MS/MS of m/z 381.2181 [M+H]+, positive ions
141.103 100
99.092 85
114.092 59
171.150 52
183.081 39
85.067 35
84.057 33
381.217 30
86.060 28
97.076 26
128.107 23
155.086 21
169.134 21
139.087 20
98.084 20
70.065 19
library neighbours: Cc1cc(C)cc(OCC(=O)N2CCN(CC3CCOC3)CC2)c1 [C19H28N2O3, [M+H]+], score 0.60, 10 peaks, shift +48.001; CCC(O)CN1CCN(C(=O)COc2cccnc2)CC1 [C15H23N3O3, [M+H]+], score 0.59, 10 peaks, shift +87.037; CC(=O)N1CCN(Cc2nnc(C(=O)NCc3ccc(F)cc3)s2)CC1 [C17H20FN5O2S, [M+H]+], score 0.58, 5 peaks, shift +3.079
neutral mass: 380.2100
formula: C23H28N2O3
fragments: 141.103 C7H13N2O+, 114.092 C6H12NO+, 99.092 C5H11N2+
smiles: O=C(COc1ccc(-c2ccccc2)cc1)N1CCN(CC2CCCO2)CC1
instrument: Bruker timsTOF Pro 2
collision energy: 40 eV
ccs: 195.4
